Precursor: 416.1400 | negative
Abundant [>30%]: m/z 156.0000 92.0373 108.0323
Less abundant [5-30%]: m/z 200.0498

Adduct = [M-H]-
Candidate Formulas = C19H23N5O4S (+0.5 ppm), C19H26ClF2N3OS (+4.7 ppm), C17H22F3N5O2S (+6.3 ppm), C19H28FNO4S2 (+6.9 ppm), C16H24ClF4N3O3 (+7.3 ppm); 157 CHNOPSFCl formulas within 10 ppm
Formula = C19H23N5O4S
Fragments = 200.0498 C7H10N3O2S-
Smiles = CN(C)S(=O)(=O)c1ccc(NC(=O)N2CCNC(=O)CC2c2ccccc2)nc1
Instrument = Bruker timsTOF Pro 2
Collision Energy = 60 eV
Ccs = 205.4
